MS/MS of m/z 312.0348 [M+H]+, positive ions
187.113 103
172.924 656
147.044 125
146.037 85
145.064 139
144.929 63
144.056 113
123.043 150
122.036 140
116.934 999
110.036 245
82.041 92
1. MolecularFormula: C12H14BrN3O2
2. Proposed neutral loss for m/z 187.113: CH2BrO2
3. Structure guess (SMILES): c1c(CCCC)n[nH]c1NC(=O)c1ccc(Br)o1
4. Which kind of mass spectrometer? Bruker timsTOF Pro 2
5. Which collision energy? 60 eV
6. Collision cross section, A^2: 168.0
